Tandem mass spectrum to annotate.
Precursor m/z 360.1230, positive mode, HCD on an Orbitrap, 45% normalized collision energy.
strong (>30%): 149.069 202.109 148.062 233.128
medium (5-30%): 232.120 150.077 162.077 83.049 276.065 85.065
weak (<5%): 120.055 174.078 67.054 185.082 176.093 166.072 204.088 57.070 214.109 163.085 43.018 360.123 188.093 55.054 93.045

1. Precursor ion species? [M+H]+
2. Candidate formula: C17H18ClN5O2
3. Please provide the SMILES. Nc1ncnc2c1c(COc1cccc(Cl)c1)nn2C1CCOCC1
